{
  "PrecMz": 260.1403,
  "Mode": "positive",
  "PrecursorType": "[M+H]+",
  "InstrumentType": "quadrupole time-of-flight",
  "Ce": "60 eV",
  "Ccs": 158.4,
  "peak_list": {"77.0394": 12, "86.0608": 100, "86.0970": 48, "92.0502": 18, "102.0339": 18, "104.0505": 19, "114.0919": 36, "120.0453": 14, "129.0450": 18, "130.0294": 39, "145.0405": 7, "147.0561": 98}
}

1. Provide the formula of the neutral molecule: C14H17N3O2
2. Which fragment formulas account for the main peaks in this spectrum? 147.0561 C8H7N2O+, 145.0405 C8H5N2O+, 130.0294 C8H4NO+, 129.0450 C8H5N2+, 114.0919 C6H12NO+, 86.0970 C5H12N+, 86.0608 C4H8NO+, 77.0394 C6H5+
3. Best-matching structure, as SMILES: CCN(C)C(=O)CCn1cnc2ccccc2c1=O
4. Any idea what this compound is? N-ethyl-N-methyl-3-(4-oxo-3,4-dihydroquinazolin-3-yl)propanamide
